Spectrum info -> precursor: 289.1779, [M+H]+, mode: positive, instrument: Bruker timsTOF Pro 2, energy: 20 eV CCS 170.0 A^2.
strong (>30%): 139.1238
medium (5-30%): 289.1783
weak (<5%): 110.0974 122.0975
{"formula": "C14H20N6O", "fragments": "139.1238 C8H15N2+", "rdbe": "8", "smiles": "Cn1ccn2c(CN3CC(N)C4(CCC4)C3)nnc2c1=O", "name": "3-({8-amino-6-azaspiro[3.4]octan-6-yl}methyl)-7-methyl-7H,8H-[1,2,4]triazolo[4,3-a]pyrazin-8-one"}
